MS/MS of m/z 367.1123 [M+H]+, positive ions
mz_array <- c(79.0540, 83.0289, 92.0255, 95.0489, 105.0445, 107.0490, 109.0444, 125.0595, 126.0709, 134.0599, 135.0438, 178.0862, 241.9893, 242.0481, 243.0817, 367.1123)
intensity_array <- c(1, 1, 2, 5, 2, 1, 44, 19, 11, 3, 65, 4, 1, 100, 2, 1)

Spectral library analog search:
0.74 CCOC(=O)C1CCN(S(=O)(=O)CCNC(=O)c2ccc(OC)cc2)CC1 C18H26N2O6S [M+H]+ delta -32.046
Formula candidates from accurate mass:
C17H19FN2O4S (+0.2 ppm), C14H24Cl2N4OS (+0.6 ppm), C10H23ClN2O10 (+2.5 ppm); 67 CHNOPSFCl formulas within 5 ppm
Formula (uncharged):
C17H19FN2O4S
Structure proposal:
COc1cccc(C(=O)NCCS(=O)(=O)NCc2ccc(F)cc2)c1
Instrument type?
Orbitrap ID-X
Collision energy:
NCE 15/20/60 merged
